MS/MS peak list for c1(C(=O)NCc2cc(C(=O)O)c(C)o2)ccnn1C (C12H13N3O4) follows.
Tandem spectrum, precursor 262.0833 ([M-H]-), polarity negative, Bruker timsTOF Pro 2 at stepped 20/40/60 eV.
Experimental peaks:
mass/charge | Int. | Annotation
262.083 | 13 | C12H12N3O4-
218.093 | 100 | C11H12N3O2-
203.069 | 6 | 
190.099 | 17 | C10H12N3O-
176.060 | 9 | 
174.104 | 22 | C10H12N3-
162.067 | 30 | 
161.060 | 6 | 
137.071 | 5 | 
136.040 | 42 | C7H6NO2-
124.053 | 5 | C5H6N3O-
110.061 | 6 | C6H8NO-
108.046 | 19 | C6H6NO-
94.029 | 6 | C5H4NO-
93.035 | 5 | C6H5O-
81.046 | 4 | C4H5N2-
